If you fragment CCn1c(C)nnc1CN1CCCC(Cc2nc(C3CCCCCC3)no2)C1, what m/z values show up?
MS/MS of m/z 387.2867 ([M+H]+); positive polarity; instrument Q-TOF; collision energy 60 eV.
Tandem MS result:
- high [above 30% of base peak]: 110.097 [C7H12N+]; 126.092; 180.114 [C9H14N3O+]
- mid [5-30%]: 96.081 [C6H10N+]; 108.082 [C7H10N+]; 123.092 [C7H11N2+]; 138.092; 151.124 [C9H15N2+]
CCS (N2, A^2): 194.7
